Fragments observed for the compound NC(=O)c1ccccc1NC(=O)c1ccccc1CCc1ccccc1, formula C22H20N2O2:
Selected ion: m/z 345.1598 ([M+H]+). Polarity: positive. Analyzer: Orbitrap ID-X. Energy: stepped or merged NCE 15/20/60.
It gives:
+++ (> 30 %): 103.054, 209.096, 328.133 | ++ (5–30 %): 91.054, 131.049, 191.085 | + (≤ 5 %): 194.072, 232.075
